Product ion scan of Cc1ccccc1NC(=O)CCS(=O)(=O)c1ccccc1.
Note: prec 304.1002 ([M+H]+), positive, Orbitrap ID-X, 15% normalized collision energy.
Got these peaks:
low abundance: [144.081]
less abundant: [304.100 / 162.091 / 108.081]
abundant: [125.005 / 197.027]
